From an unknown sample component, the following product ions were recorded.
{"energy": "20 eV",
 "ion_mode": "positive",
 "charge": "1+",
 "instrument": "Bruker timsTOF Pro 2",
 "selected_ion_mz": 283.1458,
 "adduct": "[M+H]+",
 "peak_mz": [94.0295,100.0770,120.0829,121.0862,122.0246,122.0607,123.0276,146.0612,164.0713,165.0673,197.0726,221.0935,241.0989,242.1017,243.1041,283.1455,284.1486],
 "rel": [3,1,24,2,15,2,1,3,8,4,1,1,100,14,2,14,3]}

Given [M+H]+, one obtains M = 283.1458 - 1.0073 = 282.1385 Da.
24 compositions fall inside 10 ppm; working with C14H19FN2O3 (+2.0 ppm; RDBE 6).
Explaining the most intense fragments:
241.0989 C11H14FN2O3+, loss of propene (C3H6)
120.0829 C5H11FNO+, loss of C9H9NO2
Explained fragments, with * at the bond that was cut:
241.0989 *Oc1cccnc1C(=O)N1CCOC(CF)C1
120.0829 *N1CCOC(CF)C1
We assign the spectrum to 2-(fluoromethyl)-4-[3-(propan-2-yloxy)pyridine-2-carbonyl]morpholine, formula C14H19FN2O3, SMILES C1CN(C(=O)c2ncccc2OC(C)C)CC(CF)O1.
